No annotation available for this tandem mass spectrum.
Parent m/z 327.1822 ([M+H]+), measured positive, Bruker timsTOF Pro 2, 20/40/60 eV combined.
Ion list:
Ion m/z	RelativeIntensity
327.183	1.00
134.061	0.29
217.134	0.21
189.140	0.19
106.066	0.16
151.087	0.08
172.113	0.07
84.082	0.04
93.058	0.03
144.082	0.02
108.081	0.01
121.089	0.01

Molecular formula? C18H22N4O2. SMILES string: C(C)c1cnccc1C(=O)NC1(c2noc(C3CC3)n2)CCCC1.
